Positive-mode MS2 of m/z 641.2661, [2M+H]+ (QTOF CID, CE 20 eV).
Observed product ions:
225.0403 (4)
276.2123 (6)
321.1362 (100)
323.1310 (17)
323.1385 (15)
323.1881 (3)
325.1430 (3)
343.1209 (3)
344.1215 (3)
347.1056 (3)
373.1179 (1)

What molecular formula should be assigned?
C17H21ClN2O2
Ion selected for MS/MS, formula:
C34H43Cl2N4O4+
